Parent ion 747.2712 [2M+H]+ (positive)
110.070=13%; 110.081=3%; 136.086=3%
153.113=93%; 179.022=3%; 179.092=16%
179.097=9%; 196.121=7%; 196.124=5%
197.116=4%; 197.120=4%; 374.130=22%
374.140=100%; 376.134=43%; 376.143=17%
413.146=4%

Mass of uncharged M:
373.1306
Molecular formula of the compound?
C18H20ClN5O2
Parent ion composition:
C36H41Cl2N10O4+
Rings/DBs:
11
Connectivity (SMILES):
CC(NC(=O)NC(C)c1nnc2n1CCC2)c1cc2cc(Cl)ccc2o1
MS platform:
Bruker timsTOF Pro 2
Which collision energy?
40 eV
CCS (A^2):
257.9
